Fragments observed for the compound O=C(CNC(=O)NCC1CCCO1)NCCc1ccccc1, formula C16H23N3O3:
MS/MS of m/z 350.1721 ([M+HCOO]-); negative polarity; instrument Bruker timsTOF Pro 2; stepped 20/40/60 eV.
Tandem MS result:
73.040:5[C2H5N2O-] 91.055:15[C7H7-] 177.103:100[C10H13N2O-] 200.104:4[C8H14N3O3-] 203.083:4[C11H11N2O2-] 304.166:62[C16H22N3O3-]
